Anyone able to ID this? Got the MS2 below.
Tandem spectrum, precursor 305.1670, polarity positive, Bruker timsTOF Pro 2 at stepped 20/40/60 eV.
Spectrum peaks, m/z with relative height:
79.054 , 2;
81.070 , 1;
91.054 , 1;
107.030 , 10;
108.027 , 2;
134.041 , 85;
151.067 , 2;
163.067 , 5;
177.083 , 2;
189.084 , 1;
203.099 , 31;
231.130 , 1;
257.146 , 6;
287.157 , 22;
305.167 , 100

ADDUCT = [M+H]+
NEUTRAL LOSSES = H2O (water) to 287.157
FORMULA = C17H21FN2O2
SMILES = N#Cc1cc(F)ccc1CN1CCCC1C1COCCC1O
